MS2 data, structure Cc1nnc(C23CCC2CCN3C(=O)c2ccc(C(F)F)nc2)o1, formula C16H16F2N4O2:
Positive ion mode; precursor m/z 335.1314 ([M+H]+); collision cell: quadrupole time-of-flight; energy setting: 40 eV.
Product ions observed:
major, 30-100%:
128.0310	156.0260
moderate, 5-30%:
107.0497	121.0764	151.0870	163.0876	251.0999
minor, 0-5%:
77.0392	79.0552	82.0658	85.0399	94.0660	96.0815
CCS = 179.6
